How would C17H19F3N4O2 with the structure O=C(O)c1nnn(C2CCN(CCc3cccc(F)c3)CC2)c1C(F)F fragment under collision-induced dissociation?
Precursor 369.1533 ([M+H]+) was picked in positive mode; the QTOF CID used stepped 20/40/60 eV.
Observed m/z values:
  77.040: 10
  103.055: 54
  123.061: 72
  152.088: 13
  178.103: 17
  202.103: 6
  206.135: 100
  297.158: 24
  325.164: 80
  369.154: 23
CCS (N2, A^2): 180.4
